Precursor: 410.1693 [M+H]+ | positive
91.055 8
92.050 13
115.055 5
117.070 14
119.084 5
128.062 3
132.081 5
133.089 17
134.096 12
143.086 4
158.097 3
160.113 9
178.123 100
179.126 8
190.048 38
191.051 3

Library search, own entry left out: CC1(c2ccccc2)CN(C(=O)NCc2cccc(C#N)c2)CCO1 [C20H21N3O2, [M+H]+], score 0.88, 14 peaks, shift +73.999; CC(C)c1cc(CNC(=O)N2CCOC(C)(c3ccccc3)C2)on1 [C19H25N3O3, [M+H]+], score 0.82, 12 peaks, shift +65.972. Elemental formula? C20H22F3N3O3. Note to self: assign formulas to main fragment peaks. 190.048 C8H7F3NO+, 143.086 C11H11+, 134.096 C9H12N+, 132.081 C9H10N+, 119.084 C9H11+, 117.070 C9H9+. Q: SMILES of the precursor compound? CC1(c2ccccc2)CN(C(=O)NCc2cccnc2OCC(F)(F)F)CCO1. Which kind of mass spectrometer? Bruker timsTOF Pro 2. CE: 40 eV. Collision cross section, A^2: 184.2.
